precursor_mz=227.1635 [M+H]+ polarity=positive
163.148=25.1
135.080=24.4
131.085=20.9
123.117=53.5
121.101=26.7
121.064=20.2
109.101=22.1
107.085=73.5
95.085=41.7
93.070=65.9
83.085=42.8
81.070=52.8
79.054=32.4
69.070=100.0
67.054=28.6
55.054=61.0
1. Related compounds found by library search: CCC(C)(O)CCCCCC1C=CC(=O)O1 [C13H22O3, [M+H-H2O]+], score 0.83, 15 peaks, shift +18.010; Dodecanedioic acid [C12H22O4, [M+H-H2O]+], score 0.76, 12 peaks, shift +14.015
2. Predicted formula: C13H22O3
3. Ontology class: Lipids and lipid-like molecules > Fatty Acyls > Fatty alcohols
4. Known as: (2S)-2-[(6S)-7-hydroxy-6-methyloctyl]-2H-furan-5-one
5. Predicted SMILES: CC(O)C(C)CCCCCC1C=CC(=O)O1
6. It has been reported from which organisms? Streptomyces albidoflavus, Streptomyces koyangensis, Streptomyces coelicolor
7. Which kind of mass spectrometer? Orbitrap ID-X
8. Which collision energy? NCE 30%
